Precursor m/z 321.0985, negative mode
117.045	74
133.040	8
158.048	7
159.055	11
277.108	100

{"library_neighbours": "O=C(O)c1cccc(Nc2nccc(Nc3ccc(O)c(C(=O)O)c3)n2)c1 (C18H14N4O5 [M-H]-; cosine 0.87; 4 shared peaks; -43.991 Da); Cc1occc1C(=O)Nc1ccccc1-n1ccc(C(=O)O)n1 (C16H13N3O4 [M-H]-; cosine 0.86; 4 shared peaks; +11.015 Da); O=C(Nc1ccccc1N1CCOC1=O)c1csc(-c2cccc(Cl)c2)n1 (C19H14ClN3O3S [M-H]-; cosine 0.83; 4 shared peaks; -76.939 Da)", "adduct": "[M-H]-", "candidate_formulas": "C12H14F4N4O2 (+1.5 ppm), C17H14N4O3 (-2.5 ppm), C12H22F4OS2 (+3.0 ppm); 31 CHNOPSFCl formulas within 5 ppm", "formula": "C17H14N4O3", "precursor_ion": "C17H13N4O3-", "fragments": "277.108 C16H13N4O-", "groups": "carboxylic acid; phenol; aniline nitrogen; benzene ring; pyrimidine", "smiles": "O=C(O)c1cc(Nc2ccnc(Nc3ccccc3)n2)ccc1O", "instrument": "Orbitrap ID-X, MSn scans merged into one pseudo-MS2", "collision_energy": "merged NCE 20/30/40/60"}
